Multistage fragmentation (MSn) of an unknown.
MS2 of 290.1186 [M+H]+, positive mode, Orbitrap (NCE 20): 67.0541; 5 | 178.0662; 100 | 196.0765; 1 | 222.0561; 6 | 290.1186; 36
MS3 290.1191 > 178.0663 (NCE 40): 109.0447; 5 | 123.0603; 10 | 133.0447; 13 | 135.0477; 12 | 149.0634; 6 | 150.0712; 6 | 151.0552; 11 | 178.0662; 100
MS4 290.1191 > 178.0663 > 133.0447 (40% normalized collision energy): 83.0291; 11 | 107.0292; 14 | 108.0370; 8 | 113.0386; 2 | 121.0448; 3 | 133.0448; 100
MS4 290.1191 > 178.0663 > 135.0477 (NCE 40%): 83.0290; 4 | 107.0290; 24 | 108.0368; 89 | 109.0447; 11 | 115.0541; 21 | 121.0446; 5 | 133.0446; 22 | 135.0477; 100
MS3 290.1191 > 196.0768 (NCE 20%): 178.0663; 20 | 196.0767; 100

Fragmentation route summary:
C16H17FNO3+ -(C6H8O2)-> C10H9FNO+ -(CH3NO)-> C9H6F+
C16H17FNO3+ -(C6H8O2)-> C10H9FNO+ -(C2H3O)-> C8H6FN+
C16H17FNO3+ -(C6H6O)-> C10H11FNO2+
Question: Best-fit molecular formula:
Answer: C16H16FNO3
Question: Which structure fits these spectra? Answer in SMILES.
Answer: O=C(O)c1ccc(F)c2c1CN(C(=O)C1CC=CC1)CC2
